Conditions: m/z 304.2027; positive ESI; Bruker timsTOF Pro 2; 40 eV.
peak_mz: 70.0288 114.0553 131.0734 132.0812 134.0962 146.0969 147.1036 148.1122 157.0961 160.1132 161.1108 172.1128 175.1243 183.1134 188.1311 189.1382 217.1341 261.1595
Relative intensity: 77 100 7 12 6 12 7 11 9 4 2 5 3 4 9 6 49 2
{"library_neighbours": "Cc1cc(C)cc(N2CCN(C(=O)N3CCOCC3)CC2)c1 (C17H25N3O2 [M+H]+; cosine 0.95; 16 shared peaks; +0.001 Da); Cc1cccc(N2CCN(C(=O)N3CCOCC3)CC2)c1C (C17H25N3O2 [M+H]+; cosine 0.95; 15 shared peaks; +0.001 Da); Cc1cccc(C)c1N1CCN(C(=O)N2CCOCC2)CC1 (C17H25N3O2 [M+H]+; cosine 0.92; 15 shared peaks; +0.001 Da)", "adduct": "[M+H]+", "candidate_formulas": "C17H25N3O2 (+2.5 ppm), C16H30ClNO2 (-3.6 ppm), C12H25F4N3O (+6.8 ppm); 10 CHNOPSFCl formulas within 10 ppm", "formula": "C17H25N3O2", "fragments": "217.1341 C13H17N2O+; 146.0969 C10H12N+; 132.0812 C9H10N+; 114.0553 C5H8NO2+; 70.0288 C3H4NO+", "neutral_losses": "C4H9NO (morpholine) to 217.1341", "name": "(4-(2,4-dimethylphenyl)piperazin-1-yl)(morpholino)methanone", "smiles": "O1CCN(C(=O)N2CCN(c3ccc(C)cc3C)CC2)CC1"}
